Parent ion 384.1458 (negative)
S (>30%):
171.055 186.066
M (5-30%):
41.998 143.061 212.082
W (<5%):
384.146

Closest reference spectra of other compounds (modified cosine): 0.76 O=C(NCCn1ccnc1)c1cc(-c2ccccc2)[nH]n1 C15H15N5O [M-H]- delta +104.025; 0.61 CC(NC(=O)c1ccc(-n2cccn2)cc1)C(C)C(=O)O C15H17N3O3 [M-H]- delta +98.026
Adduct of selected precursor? [M-H]-
Theoretical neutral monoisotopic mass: 385.1539
Q: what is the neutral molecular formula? C22H19N5O2
What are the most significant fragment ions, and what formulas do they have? 212.082 C12H10N3O-; 186.066 C10H8N3O-; 171.055 C10H7N2O-; 143.061 C9H7N2-; 41.998 CNO-
Diagnostic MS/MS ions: 41.998 = cyanate
Write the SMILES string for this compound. O=C(NCCn1nc(-c2ccccc2)ccc1=O)c1cc(-c2ccccc2)n[nH]1
Instrument: Orbitrap ID-X
CE: 30% (normalized)
